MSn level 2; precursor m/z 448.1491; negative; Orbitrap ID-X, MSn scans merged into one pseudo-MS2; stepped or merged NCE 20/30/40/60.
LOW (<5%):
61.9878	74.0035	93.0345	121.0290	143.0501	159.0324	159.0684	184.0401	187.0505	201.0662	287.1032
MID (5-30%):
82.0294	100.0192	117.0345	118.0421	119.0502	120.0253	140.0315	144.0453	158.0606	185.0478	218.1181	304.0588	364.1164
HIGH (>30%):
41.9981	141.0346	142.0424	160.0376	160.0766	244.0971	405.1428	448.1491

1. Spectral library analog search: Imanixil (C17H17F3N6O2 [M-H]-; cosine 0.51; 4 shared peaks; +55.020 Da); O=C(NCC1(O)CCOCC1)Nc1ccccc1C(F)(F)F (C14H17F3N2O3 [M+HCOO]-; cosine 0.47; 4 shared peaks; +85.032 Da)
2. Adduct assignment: [M-H]-
3. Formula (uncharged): C22H22F3N3O4
4. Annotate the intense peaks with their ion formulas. 405.1428 C21H20F3N2O3-; 244.0971 C14H14NO3-; 185.0478 C11H7NO2-; 160.0766 C10H10NO-; 160.0376 C7H5F3N-; 144.0453 C9H6NO-; 141.0346 C10H5O-; 41.9981 CNO-
5. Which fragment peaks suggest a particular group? 41.9981 = cyanate
6. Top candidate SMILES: COCCOc1ccc(C2NC(=O)NC(C)=C2C(=O)Nc2ccccc2C(F)(F)F)cc1
